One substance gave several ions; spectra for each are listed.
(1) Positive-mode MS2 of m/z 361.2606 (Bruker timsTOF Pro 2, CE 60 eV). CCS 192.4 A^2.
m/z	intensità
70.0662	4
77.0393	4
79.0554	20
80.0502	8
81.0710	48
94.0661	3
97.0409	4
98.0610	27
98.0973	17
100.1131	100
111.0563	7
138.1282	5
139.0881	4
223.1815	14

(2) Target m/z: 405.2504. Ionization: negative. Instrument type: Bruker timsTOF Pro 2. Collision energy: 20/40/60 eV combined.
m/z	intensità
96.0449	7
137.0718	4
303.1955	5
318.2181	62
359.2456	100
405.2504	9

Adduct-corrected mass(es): 360.2533 from 361.2606 as [M+H]+; 360.2522 from 405.2504 as [M+HCOO]-.
What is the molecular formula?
C20H32N4O2
Interpreted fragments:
from the [M+HCOO]- precursor, 359.2456 C20H31N4O2-; 318.2181 C18H28N3O2-; 137.0718 C7H9N2O-; 96.0449 C5H6NO-
Can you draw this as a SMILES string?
Cc1noc(C2CC2)c1NC(=O)NC1CCC(N2CCC(C)CC2)CC1
